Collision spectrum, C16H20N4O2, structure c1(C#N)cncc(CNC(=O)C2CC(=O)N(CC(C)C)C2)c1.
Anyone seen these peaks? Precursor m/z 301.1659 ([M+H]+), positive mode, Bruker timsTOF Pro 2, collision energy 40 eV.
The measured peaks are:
84.045 (275), 86.097 (999), 105.046 (68), 112.039 (28), 117.046 (180), 118.053 (142), 119.061 (38), 134.073 (180), 135.057 (22), 140.107 (46), 143.061 (27), 145.075 (48), 146.073 (23), 188.082 (246), 216.078 (444), 228.078 (32)
